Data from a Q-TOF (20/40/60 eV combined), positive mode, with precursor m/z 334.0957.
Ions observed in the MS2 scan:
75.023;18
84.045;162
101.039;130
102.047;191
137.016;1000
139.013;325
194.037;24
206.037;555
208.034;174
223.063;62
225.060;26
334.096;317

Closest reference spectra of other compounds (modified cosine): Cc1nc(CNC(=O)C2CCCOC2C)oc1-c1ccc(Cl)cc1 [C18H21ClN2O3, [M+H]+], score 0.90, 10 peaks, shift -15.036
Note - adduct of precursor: [M+H]+
So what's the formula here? C16H16ClN3O3
Q: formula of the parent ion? C16H17ClN3O3+
Peak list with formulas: 223.063 C11H12ClN2O+; 206.037 C11H9ClNO+; 84.045 C4H6NO+
What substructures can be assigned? amide, lactam, benzene ring, aryl chloride
Candidate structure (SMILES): Cc1nc(CNC(=O)C2CCC(=O)N2)oc1-c1ccc(Cl)cc1
